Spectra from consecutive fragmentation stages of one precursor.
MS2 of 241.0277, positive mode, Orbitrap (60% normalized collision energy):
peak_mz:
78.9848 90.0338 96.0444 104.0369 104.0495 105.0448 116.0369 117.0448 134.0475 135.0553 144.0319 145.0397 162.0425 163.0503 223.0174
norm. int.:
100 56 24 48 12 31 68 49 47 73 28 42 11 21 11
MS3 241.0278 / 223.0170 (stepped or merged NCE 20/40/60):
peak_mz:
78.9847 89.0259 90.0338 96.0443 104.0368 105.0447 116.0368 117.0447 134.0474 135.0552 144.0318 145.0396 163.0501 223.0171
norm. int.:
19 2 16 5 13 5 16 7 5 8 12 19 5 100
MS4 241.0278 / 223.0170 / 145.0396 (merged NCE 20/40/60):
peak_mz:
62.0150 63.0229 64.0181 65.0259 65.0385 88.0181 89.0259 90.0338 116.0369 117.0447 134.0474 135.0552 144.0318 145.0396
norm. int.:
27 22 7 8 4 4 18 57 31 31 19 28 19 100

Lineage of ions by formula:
C9H9N2O4S+, minus H2O gives C9H7N2O3S+, minus CH2O2S gives C8H5N2O+
Question: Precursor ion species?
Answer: [M+H]+
Question: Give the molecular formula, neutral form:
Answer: C9H8N2O4S
Question: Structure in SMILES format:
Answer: CS(=O)(=O)c1nc(C(=O)O)c2ccccn12
